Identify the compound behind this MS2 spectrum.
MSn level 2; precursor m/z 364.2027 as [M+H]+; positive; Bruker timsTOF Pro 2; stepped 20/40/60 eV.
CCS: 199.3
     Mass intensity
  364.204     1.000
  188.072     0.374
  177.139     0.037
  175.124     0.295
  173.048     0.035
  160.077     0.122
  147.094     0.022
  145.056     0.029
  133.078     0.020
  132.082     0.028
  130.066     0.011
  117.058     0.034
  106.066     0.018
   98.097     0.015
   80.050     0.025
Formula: C22H25N3O2
Name: 3,3-dimethyl-5-[2-(pyridin-4-yl)azepane-1-carbonyl]-2,3-dihydro-1H-indol-2-one
Smiles: C(=O)(c1ccc2c(c1)C(C)(C)C(=O)N2)N1CCCCCC1c1ccncc1
